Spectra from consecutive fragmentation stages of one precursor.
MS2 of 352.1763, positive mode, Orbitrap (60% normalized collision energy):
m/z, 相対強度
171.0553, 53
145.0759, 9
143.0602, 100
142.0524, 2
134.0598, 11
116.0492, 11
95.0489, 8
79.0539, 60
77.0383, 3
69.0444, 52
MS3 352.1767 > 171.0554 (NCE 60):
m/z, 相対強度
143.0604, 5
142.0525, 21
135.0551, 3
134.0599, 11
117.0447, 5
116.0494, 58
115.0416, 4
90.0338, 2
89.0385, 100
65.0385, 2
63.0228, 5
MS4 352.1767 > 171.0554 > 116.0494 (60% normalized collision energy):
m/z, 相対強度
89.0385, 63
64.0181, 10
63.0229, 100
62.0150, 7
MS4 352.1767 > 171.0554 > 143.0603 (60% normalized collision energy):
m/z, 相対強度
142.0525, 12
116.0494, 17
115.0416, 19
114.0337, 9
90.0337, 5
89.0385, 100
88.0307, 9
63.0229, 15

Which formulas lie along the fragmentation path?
C19H22N5O2+ -(C9H15N3O)-> C10H7N2O+ -(C2HNO)-> C8H6N+
C19H22N5O2+ -(C9H15N3O)-> C10H7N2O+ -(CO)-> C9H7N2+
Adduct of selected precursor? [M+H]+. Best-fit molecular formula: C19H21N5O2. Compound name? rac-N-[(1R,2R)-2-hydroxy-4-[(1H-pyrazol-1-yl)methyl]cyclopentyl]-3-(1H-pyrazol-3-yl)benzamide. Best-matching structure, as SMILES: O=C(NC1CC(Cn2cccn2)CC1O)c1cccc(-c2ccn[nH]2)c1.
